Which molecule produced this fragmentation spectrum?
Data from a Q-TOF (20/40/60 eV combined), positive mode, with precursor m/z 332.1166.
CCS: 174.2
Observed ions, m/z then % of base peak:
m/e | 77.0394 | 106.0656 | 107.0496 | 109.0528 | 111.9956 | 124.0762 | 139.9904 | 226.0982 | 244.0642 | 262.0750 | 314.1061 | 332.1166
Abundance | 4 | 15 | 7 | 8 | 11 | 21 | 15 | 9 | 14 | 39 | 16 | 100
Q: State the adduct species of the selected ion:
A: [M+H]+
Q: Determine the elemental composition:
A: C17H18ClN3O2
Q: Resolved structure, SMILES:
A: Cc1ccc(NC(=O)C(C)C)cc1NC(=O)c1ccncc1Cl
Q: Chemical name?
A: 3-chloro-N-[2-methyl-5-(2-methylpropanamido)phenyl]pyridine-4-carboxamide
